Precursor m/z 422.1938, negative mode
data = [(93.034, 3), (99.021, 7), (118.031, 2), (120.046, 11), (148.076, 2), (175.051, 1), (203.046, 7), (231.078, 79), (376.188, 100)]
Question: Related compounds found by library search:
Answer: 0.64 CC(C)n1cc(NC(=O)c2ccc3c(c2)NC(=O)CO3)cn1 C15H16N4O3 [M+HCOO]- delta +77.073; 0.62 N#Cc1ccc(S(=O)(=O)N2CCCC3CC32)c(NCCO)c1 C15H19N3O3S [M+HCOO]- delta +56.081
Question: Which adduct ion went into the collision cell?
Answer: [M+HCOO]-
Question: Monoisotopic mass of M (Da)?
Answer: 377.1951
Question: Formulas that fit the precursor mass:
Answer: C19H27N3O5 (+1.4 ppm), C17H32FN3OS2 (-3.9 ppm), C18H30F2NO3P (+6.5 ppm), C15H28F5N3S (+8.4 ppm), C22H29F2NS (-8.7 ppm); 56 CHNOPSFCl formulas within 10 ppm
Question: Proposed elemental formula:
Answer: C19H27N3O5
Question: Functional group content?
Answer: amide; urea; benzene ring; morpholine
Question: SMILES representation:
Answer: C(=O)(NCC(=O)NC1CCOc2ccccc21)N1CCOC(COCC)C1
Question: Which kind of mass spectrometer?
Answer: Bruker timsTOF Pro 2
Question: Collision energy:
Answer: 20/40/60 eV combined
Question: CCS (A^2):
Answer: 195.7
